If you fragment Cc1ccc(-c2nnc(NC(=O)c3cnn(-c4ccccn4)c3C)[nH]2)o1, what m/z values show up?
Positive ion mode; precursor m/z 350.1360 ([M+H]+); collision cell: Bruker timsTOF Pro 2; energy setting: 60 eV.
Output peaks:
big peaks, 30-100%: 78.035 [C5H4N+] 145.040 186.067 [C10H8N3O+]
mid-size peaks, 5-30%: 105.045 131.061 158.072 [C9H8N3+]
small peaks, 0-5%: 103.055 117.045 130.066
Ion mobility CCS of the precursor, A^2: 187.1
